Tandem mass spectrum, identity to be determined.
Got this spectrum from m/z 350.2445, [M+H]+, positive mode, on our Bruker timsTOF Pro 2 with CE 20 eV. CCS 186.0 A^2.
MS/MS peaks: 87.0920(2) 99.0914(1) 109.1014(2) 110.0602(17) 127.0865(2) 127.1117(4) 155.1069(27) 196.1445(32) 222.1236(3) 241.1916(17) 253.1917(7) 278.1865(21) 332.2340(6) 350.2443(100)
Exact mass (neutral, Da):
349.2365
Precursor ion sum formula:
C19H32N3O3+
MS2 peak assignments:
278.1865 C15H24N3O2+, 241.1916 C13H25N2O2+, 196.1445 C10H18N3O+, 155.1069 C9H15O2+, 110.0602 C6H8NO+
Any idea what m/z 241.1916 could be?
C13H25N2O2+
Going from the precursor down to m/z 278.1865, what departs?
C4H8O
Formula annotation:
C19H31N3O3
What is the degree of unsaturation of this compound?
6
Does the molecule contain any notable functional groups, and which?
amide, tertiary amine, piperazine
Structure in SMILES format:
Cc1nc(CN2CCN(C(=O)C3CCCOC3C(C)C)CC2)oc1C
